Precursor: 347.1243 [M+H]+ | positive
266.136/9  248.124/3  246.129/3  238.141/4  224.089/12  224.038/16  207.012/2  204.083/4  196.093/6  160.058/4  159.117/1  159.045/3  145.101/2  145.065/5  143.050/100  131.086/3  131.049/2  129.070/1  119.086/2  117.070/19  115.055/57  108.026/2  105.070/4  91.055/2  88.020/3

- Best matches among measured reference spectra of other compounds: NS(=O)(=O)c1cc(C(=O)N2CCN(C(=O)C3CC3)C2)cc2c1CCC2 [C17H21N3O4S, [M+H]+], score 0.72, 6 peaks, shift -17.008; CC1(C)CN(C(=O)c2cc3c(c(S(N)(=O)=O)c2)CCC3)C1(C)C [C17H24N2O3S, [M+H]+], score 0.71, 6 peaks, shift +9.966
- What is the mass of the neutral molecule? 346.1163
- MolecularFormula: C15H20F2N2O3S
- What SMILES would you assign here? CCCN(CC(F)F)C(=O)c1cc2c(c(S(N)(=O)=O)c1)CCC2
- Which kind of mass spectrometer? Bruker timsTOF Pro 2
- Energy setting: 40 eV
- CCS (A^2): 180.4
